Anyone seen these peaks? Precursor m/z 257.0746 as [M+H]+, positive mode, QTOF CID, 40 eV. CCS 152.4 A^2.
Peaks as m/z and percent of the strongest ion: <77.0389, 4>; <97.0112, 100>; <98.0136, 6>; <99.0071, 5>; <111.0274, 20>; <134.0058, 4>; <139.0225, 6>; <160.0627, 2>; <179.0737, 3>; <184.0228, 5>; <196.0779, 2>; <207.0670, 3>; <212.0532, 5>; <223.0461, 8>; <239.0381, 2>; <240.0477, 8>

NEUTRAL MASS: 256.0670
PRECURSOR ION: C14H13N2OS+
FRAGMENTS: 240.0477 C14H10NOS+; 212.0532 C13H10NS+; 139.0225 C7H7OS+; 111.0274 C6H7S+; 97.0112 C5H5S+
NEUTRAL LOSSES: H3N (ammonia) to 240.0477, CH3NO (formamide (or NH3 + CO)) to 212.0532
FORMULA: C14H12N2OS
RDBE: 10
GROUPS: amide; nitrile; benzene ring; thiophene
SMILES: N#Cc1ccccc1NC(=O)CCc1ccsc1
